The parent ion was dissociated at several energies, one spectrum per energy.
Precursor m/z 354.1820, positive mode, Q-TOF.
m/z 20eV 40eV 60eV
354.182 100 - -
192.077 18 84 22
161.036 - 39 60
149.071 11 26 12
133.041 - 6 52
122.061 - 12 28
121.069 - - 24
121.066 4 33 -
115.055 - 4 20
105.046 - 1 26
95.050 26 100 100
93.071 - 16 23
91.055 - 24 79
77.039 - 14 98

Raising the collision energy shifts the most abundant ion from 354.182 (C20H24N3O3+) to 95.050 (C6H7O+).
1. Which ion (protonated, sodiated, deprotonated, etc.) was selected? [M+H]+
2. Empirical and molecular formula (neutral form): C20H23N3O3
3. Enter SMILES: Cc1cc(C(=O)N2CCCCCC2c2ccc(C)o2)c2c(C)noc2n1
